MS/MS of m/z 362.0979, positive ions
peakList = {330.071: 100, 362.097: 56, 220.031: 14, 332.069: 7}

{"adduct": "[M+H]+", "formula": "C17H16FN3O3S", "fragments": "330.071 C16H13FN3O2S+", "groups": "amide; methoxy; benzene ring; thiophene; pyrimidine; aryl fluoride", "smiles": "COCc1nc(OC)c2c(C)c(C(=O)Nc3ccc(F)cc3)sc2n1", "instrument": "Bruker timsTOF Pro 2", "collision_energy": "20 eV", "ccs": "187.4"}
